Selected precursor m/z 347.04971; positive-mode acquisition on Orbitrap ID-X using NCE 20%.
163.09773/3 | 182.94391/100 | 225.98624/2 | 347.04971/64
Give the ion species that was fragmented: [M+H]+. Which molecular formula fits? C15H15BrN4O. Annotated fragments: 182.94391 C7H4BrO+. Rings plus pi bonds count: 10. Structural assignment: O=C(c1ccccc1Br)N1CCN(c2ncccn2)CC1.
